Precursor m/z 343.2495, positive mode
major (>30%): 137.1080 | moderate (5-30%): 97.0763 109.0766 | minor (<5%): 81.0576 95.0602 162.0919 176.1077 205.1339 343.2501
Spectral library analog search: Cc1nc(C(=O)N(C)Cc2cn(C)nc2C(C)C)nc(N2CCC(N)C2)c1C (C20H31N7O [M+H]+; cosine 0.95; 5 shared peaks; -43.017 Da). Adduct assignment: [M+H]+. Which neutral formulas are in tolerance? C20H30N4O (+0.8 ppm), C15H30F4N4 (+4.6 ppm), C12H31FN6O4 (+9.2 ppm); 15 CHNOPSFCl formulas within 10 ppm. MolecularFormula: C20H30N4O. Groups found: methoxy; secondary amine; aniline nitrogen; benzene ring; piperidine; pyrazole. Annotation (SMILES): O(C)c1cccc(N2CCC(NCc3cn(C)nc3C(C)C)CC2)c1. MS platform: Bruker timsTOF Pro 2. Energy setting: stepped 20/40/60 eV. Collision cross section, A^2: 186.0.
